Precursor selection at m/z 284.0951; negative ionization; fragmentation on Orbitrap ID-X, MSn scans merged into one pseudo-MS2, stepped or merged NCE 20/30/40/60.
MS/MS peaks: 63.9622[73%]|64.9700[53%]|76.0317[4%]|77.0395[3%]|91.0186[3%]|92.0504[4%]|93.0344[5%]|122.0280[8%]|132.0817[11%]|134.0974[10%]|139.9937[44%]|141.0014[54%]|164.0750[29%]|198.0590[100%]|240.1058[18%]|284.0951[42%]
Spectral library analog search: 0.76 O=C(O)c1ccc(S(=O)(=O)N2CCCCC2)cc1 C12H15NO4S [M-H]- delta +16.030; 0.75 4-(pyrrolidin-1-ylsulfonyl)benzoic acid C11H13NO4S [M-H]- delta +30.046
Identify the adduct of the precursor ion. [M-H]-
Which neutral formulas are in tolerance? C10H17F2NO6 (-0.1 ppm), C9H12F5N5 (+3.8 ppm), C13H19NO4S (-3.9 ppm); 15 CHNOPSFCl formulas within 5 ppm
From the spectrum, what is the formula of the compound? C13H19NO4S
Best-matching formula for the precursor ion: C13H18NO4S-
How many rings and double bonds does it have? 5
Compound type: Benzene and substituted derivatives / Benzenesulfonamides
What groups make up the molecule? carboxylic acid; sulfonamide; benzene ring
Compound: probenecid
Annotation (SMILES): CCCN(CCC)S(=O)(=O)c1ccc(C(=O)O)cc1
